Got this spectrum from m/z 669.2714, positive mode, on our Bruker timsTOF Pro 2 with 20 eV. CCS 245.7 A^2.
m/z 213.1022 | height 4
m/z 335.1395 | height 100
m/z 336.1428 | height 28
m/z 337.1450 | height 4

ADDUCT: [2M+H]+
FORMULA: C20H18N2O3
SMILES: N#CCc1cccc(C(=O)N2CCCC2c2ccc3c(c2)OCO3)c1
